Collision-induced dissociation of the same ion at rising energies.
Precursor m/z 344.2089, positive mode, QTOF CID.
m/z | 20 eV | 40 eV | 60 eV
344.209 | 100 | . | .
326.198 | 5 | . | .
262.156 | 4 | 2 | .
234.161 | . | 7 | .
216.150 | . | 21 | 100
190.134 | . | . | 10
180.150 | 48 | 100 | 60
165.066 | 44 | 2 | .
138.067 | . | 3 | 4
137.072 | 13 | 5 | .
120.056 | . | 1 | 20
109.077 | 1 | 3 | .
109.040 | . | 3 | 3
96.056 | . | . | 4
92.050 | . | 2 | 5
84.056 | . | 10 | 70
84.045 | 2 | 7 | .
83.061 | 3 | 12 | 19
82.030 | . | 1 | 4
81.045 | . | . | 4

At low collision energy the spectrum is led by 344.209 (C18H26N5O2+); at high energy, 216.150 (C13H18N3+) takes over.
Question: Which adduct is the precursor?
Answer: [M+H]+
Question: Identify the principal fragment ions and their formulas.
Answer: 216.150 C13H18N3+, 190.134 C11H16N3+, 180.150 C10H18N3+, 165.066 C8H9N2O2+, 137.072 C7H9N2O+, 120.056 C6H6N3+, 84.056 C3H6N3+, 83.061 C4H7N2+
Question: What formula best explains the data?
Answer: C18H25N5O2
Question: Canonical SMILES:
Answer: O=C(CCc1nc(C2CC2)no1)Nc1cc(C2CCCCCC2)[nH]n1
